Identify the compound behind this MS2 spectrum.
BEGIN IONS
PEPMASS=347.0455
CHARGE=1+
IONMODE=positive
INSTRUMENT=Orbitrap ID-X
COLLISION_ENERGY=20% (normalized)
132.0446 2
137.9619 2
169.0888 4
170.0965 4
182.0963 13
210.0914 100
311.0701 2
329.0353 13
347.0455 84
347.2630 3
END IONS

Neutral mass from [M+H]+: 347.0455 - 1.0073 = 346.0382 Da.
Within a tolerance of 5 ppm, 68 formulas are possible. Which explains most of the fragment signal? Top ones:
C15H12ClN4O2P -1.2 ppm, 100%
C16H12Cl2N4O -1.7 ppm, 100%
C13H15ClN2O5S -2.3 ppm, 100%
Candidate C16H12Cl2N4O preferred (-1.7 ppm, RDBE 12); candidates such as C15H12ClN4O2P achieve the same coverage only with more heteroatom kinds.
Fragment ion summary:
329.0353 C16H11Cl2N4+, loss of water (H2O)
210.0914 C14H12NO+, loss of C2HCl2N3
182.0963 C13H12N+, loss of C3HCl2N3O
170.0965 C12H12N+, loss of C4HCl2N3O
169.0888 C12H11N+, loss of C4H2Cl2N3O
Bond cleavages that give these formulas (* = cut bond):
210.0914 *CC(=O)N(c1ccccc1)c1ccccc1
170.0965 *N(c1ccccc1)c1ccccc1
169.0888 *N(c1ccccc1)c1ccccc1
Result: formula C16H12Cl2N4O, SMILES Clc1nc(Cl)nn1CC(=O)N(c1ccccc1)c1ccccc1
